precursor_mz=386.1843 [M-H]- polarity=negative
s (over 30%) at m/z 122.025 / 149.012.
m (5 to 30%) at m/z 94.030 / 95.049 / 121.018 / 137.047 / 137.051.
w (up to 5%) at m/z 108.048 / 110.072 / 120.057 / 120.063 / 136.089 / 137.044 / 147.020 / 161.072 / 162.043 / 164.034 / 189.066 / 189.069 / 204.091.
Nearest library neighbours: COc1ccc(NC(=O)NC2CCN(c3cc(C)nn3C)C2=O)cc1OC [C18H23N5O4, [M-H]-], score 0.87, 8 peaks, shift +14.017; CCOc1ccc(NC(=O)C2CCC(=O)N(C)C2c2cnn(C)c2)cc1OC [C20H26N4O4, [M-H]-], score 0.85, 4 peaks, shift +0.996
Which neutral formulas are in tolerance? C18H30ClN3O4 (-2.3 ppm), C19H25N5O4 (+2.4 ppm), C17H33ClF2NO2P (+2.7 ppm), C18H30ClF4NO (-9.4 ppm); 72 CHNOPSFCl formulas within 10 ppm
Give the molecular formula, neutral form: C19H25N5O4
What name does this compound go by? 3-(3,4-dimethoxyphenyl)-1-[1-(1,3-dimethyl-1H-pyrazol-5-yl)-2-oxopiperidin-3-yl]urea
SMILES: n1c(C)cc(N2CCCC(NC(=O)Nc3ccc(OC)c(OC)c3)C2=O)n1C
Which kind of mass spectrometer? Bruker timsTOF Pro 2
Energy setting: 60 eV
CCS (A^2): 201.3
